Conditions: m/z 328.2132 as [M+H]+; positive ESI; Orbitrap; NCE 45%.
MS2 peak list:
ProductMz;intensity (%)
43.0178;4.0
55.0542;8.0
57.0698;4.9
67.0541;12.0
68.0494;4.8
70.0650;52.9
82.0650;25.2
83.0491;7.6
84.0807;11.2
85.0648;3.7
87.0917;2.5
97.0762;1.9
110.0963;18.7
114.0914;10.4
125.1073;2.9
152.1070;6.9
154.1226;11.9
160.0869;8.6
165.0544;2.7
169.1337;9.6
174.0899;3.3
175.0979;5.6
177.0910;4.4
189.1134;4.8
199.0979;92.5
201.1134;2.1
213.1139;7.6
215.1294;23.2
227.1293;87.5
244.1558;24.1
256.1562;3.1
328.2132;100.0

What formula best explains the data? C18H25N5O
Resolved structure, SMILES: c1cn2nc(C3CC3)cc2c(NC2CCN(C3CCOCC3)C2)n1
